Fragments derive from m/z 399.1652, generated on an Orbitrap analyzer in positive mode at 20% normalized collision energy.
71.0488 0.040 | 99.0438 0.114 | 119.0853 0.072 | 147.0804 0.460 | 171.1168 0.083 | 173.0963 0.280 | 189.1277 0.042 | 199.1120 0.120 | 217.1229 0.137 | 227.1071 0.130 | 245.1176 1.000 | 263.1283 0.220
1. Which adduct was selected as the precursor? [M+H]+
2. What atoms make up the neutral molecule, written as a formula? C19H26O9
3. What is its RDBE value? 7
4. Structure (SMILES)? C=C(COC(=O)C(O)C(O)CO)C12OC1C1(C)C(=CC2=O)C(O)C(O)CC1C
